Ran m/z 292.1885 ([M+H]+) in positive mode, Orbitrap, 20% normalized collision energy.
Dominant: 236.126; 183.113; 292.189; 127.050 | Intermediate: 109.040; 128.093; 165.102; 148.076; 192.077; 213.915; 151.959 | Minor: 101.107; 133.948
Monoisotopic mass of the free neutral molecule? 291.1808
Which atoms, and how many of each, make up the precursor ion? C13H22N7O+
For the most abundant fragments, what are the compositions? 192.077 C7H8N6O+
Assign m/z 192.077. C7H8N6O+
Fragment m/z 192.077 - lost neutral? C6H14N
Q: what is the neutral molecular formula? C13H21N7O
Degrees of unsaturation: 7
What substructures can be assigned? amide; aniline nitrogen; pyrazole
What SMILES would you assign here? Cc1cc(C(=O)Nc2nc(N(C)C)n[nH]2)nn1C(C)(C)C
